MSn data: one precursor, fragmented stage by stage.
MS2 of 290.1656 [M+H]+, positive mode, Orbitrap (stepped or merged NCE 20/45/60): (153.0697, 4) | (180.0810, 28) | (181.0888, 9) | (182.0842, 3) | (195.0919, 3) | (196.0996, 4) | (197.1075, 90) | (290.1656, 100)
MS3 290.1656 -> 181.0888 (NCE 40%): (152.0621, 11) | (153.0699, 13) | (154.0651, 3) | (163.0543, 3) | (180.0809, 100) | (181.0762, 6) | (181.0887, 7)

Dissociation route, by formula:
C19H20N3+ -(C6H9N2)-> C13H11N+
{"formula": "C19H19N3", "smiles": "Nc1ccc(C(c2ccc(N)cc2)c2ccc(N)cc2)cc1"}
